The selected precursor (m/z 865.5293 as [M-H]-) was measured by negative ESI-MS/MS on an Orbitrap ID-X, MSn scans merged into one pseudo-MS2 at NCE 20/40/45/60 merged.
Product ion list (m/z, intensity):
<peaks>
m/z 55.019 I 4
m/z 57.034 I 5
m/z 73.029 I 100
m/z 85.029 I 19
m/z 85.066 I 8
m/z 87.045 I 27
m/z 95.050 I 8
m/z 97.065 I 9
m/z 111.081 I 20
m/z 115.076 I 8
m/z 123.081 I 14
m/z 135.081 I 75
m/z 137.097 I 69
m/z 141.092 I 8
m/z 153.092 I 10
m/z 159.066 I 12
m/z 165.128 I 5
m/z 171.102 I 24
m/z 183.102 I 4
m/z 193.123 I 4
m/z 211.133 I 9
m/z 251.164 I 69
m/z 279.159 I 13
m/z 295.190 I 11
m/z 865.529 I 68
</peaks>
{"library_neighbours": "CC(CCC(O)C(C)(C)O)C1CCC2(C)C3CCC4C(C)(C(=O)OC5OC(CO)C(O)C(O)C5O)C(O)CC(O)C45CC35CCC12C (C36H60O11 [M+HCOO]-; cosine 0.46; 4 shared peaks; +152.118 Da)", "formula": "C47H78O14", "fragments": "251.164 C15H23O3-; 137.097 C9H13O-; 135.081 C9H11O-; 87.045 C4H7O2-; 73.029 C3H5O2-", "class": "Fatty acids and conjugates", "np_class": "Polyketides; Polyethers", "name": "Dianemycin", "smiles": "COC1CCC(OC2CC(C3(C)CCC4(CC(O)C(C)C(C(C)C=C(C)C(=O)C(C)CC(C)C(=O)O)O4)O3)OC3(OC(C4OC(O)(CO)C(C)CC4C)CC3C)C2C)OC1C", "main_family": "Streptomycetaceae"}
